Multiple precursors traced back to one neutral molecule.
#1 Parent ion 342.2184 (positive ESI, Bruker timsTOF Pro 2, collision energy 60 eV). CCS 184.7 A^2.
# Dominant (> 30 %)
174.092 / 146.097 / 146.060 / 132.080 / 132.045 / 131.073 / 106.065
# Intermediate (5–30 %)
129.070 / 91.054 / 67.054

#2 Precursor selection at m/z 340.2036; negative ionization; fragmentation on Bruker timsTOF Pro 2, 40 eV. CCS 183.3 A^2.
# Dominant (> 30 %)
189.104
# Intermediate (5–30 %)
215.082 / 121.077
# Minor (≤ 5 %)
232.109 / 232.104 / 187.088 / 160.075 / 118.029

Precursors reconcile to 341.2111 from 342.2184 as [M+H]+; 341.2109 from 340.2036 as [M-H]-.
formula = C20H27N3O2
fragments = from the [M+H]+ precursor, 174.092 C11H12NO+; 146.060 C9H8NO+; 132.045 C8H6NO+; 131.073 C9H9N+; 106.065 C7H8N+
name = N-{3-[({[2-(cyclohex-1-en-1-yl)ethyl]carbamoyl}amino)methyl]phenyl}cyclopropanecarboxamide
smiles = O=C(NCCC1=CCCCC1)NCc1cccc(NC(=O)C2CC2)c1
